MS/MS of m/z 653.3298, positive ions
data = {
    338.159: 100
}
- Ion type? [2M+Na]+
- What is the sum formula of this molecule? C16H21N5O2
- Deduce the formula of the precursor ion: C32H42N10NaO4+
- Instrument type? Bruker timsTOF Pro 2
- Which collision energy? stepped 20/40/60 eV
- CCS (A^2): 250.7
